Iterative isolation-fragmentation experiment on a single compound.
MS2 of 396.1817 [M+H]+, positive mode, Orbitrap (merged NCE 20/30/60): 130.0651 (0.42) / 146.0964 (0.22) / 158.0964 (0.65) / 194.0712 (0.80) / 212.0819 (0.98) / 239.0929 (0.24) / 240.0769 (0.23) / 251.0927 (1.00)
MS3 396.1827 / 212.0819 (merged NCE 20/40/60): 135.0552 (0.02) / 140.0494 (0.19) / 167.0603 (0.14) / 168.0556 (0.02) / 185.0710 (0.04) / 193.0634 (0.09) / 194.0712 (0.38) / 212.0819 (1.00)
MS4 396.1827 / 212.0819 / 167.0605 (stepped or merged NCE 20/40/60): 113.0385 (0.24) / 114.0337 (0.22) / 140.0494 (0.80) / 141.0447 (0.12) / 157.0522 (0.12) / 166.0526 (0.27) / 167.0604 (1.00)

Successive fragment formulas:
C24H22N5O+, minus C12H12N2 gives C12H10N3O+, minus CH3NO gives C11H7N2+
1. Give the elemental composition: C24H21N5O
2. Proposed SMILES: O=C(c1cc(-c2cnc3[nH]ccc3c2)ccn1)N1CC2(CCC2)C1c1cccnc1
